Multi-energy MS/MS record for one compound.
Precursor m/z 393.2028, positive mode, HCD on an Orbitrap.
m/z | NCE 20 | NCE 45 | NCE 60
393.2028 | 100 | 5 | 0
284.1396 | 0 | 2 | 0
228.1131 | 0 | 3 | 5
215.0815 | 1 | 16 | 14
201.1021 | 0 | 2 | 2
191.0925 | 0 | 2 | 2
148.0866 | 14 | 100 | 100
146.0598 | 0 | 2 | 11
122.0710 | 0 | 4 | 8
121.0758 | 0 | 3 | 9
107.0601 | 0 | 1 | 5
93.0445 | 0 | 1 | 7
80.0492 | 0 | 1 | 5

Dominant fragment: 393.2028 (C21H25N6O2+) at low energy, 148.0866 (C8H10N3+) at high energy.
1. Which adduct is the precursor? [M+H]+
2. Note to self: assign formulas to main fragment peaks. 215.0815 C12H11N2O2+, 148.0866 C8H10N3+
3. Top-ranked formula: C21H24N6O2
4. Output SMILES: c1(-c2cccc(OC)c2)cc(C(=O)N(C)C2CN(c3ccc(C)nn3)C2)n(C)n1
